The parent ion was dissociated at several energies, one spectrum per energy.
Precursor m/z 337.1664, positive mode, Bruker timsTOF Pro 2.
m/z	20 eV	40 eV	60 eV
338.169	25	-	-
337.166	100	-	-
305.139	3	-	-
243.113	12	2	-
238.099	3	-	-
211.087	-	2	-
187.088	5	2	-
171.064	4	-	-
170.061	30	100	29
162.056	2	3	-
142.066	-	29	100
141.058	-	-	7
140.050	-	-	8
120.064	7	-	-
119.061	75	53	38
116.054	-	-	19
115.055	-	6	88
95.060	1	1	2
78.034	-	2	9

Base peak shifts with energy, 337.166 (C19H21N4O2+) first, then 142.066 (C10H8N+) at the top of the ramp.
{"adduct": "[M+H]+", "fragments": "243.113 C14H15N2O2+; 170.061 C11H8NO+; 142.066 C10H8N+; 119.061 C7H7N2+", "formula": "C19H20N4O2", "smiles": "C(=O)(c1ccc2nccc(C)c2c1)N1CC(OC)CC1c1ncc[nH]1", "name": "6-[(4R)-2-(1H-imidazol-2-yl)-4-methoxypyrrolidine-1-carbonyl]-4-methylquinoline"}
